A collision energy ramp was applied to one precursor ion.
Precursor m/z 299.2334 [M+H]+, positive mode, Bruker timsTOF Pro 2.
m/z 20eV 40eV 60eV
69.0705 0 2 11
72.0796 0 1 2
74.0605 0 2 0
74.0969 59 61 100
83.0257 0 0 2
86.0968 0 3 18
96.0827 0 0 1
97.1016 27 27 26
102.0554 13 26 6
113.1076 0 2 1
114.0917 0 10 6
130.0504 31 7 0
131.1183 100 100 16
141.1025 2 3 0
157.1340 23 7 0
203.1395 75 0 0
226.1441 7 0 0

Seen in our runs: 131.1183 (C6H15N2O+) tops the low-energy scan, 74.0969 (C4H12N+) tops the high-energy scan.
Neutral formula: C16H30N2O3. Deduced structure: C1CCC(OC(C)C(=O)NCC(=O)NCC(C)C)CC1C.
